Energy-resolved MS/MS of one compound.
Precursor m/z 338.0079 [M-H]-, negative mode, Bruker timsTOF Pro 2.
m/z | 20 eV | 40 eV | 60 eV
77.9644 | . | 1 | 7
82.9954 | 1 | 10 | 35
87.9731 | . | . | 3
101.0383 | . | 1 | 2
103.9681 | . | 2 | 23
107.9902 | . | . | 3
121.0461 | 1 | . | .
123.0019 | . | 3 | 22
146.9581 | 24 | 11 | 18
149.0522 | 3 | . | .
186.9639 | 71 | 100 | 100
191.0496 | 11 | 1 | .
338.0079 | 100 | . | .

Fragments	146.9581 C4H3O2S2-, 82.9954 C4H3S-
Formula	C13H10FN3O3S2
Smiles	Cc1ccc(F)cc1-c1nnc(NS(=O)(=O)c2ccsc2)o1
